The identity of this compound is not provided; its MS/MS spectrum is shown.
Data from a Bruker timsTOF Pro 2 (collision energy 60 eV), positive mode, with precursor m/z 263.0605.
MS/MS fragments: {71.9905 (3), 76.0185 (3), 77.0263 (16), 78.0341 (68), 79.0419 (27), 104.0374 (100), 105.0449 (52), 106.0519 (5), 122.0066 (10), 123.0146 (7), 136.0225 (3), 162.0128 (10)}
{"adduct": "[M+H]+", "precursor_ion": "C11H11N4O2S+", "formula": "C11H10N4O2S", "rdbe": "9", "smiles": "O=C(O)C1CN(c2nnc(-c3ccccn3)s2)C1", "name": "1-[5-(pyridin-2-yl)-1,3,4-thiadiazol-2-yl]azetidine-3-carboxylic acid"}
